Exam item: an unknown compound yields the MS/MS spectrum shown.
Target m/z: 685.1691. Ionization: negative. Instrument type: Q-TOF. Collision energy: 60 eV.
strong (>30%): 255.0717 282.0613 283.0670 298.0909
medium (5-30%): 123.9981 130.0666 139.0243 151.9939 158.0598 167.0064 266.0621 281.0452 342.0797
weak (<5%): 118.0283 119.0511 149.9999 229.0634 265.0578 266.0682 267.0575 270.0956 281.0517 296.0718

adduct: [2M-H]-
fragments: 342.0797 C18H16NO4S-, 298.0909 C17H16NO2S-, 158.0598 C10H8NO-, 151.9939 C7H4O2S-, 130.0666 C9H8N-, 123.9981 C6H4OS-, 119.0511 C8H7O-
formula: C18H17NO4S
groups: carboxylic acid, amide, benzene ring
smiles: CS(=O)c1ccc(C(=O)N2Cc3ccccc3CC2C(=O)O)cc1
name: 2-(4-methanesulfinylbenzoyl)-1,2,3,4-tetrahydroisoquinoline-3-carboxylic acid
